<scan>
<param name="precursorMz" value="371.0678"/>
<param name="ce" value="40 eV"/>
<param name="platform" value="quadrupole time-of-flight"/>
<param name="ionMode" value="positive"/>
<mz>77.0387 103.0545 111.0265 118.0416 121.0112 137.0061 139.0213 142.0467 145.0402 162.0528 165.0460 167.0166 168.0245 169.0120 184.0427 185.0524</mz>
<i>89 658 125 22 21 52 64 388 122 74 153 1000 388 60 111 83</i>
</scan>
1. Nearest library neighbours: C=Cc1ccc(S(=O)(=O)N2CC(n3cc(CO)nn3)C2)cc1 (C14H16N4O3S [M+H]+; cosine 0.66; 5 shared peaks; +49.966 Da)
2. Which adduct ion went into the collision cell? [M+H]+
3. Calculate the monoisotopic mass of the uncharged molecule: 370.0599
4. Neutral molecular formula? C16H13F3N2O3S
5. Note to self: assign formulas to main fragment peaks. 167.0166 C8H7O2S+, 142.0467 C7H6F2N+, 103.0545 C8H7+
6. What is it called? 3-(1,1-dioxo-2,3-dihydro-1lambda6-benzothiophen-3-yl)-1-[2-(trifluoromethyl)phenyl]urea
7. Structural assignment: O=C(Nc1ccccc1C(F)(F)F)NC1CS(=O)(=O)c2ccccc21
